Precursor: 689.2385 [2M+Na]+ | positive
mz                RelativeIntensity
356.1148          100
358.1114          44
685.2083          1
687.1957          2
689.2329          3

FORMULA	C17H20ClN3O2
INSTRUMENT	Bruker timsTOF Pro 2
COLLISION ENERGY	20 eV
CCS	235.9
